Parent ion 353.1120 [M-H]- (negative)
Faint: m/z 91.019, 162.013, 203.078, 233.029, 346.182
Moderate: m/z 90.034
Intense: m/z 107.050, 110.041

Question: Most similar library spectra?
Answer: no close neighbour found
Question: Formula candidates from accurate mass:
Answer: C17H17F3N2O3 (+0.4 ppm), C16H28Cl2O2S (+1.6 ppm), C10H14F4N8O2 (+4.8 ppm); 91 CHNOPSFCl formulas within 10 ppm
Question: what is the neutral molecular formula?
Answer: C17H17F3N2O3
Question: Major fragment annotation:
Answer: 107.050 C7H7O-, 91.019 C6H3O-, 90.034 C6H4N-
Question: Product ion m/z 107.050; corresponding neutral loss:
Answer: C10H9F3N2O2
Question: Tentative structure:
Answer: Cc1cccc(OCCNC(=O)Cn2cc(C(F)(F)F)ccc2=O)c1
Question: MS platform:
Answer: Bruker timsTOF Pro 2
Question: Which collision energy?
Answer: 60 eV
Question: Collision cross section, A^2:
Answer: 192.7
